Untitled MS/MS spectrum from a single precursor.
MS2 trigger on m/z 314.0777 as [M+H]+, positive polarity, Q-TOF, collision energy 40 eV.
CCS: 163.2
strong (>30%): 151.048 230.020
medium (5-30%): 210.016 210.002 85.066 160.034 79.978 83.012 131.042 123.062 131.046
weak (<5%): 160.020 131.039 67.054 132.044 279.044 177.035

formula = C10H14F3N3O3S
smiles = CC1(NS(=O)(=O)c2cnn(CC(F)(F)F)c2)CCOC1
